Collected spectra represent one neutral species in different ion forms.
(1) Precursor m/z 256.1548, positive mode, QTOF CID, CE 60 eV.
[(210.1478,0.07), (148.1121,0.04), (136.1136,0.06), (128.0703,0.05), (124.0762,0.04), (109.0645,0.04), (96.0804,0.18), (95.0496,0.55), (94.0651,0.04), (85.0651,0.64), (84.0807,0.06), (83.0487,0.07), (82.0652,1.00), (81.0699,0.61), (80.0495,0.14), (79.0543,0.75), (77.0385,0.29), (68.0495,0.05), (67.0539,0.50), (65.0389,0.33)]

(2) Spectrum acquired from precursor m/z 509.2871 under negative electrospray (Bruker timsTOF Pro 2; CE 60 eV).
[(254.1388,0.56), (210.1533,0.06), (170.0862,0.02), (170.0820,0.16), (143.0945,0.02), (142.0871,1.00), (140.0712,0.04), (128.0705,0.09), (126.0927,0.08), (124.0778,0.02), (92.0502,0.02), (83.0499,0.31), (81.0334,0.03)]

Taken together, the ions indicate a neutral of 255.1475 from 256.1548 as [M+H]+, 255.1472 from 509.2871 as [2M-H]-.
Formula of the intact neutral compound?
C13H21NO4
Note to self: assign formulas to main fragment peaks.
from the [M+H]+ precursor, 95.0496 C6H7O+; 85.0651 C5H9O+; 82.0652 C5H8N+; 81.0699 C6H9+; 79.0543 C6H7+
Write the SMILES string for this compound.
O=C(O)CC1CCN(C(=O)C2(O)CCCC2)CC1
